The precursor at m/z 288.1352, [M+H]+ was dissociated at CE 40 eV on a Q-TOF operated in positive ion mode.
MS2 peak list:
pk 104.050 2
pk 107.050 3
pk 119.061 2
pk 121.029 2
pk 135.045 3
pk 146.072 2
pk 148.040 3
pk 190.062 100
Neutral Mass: 287.1270
Formula: C15H17N3O3
Groups: ester; benzene ring
Smiles: CC1(COC(=O)c2ccc(-n3cnnc3)cc2)CCCO1
